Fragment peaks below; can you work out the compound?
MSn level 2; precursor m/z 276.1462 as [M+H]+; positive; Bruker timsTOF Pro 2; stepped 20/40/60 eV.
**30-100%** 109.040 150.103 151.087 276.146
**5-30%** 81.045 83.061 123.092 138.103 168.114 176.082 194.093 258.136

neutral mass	275.1382
precursor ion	C13H18N5O2+
fragments	258.136 C13H16N5O+; 168.114 C8H14N3O+; 151.087 C8H11N2O+; 150.103 C8H12N3+; 138.103 C7H12N3+; 123.092 C7H11N2+; 109.040 C5H5N2O+; 81.045 C4H5N2+
neutral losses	H2O (water) to 258.136
formula	C13H17N5O2
rdbe	8
smiles	Cc1nc(C(=O)NC2CCOC2c2nccn2C)c[nH]1
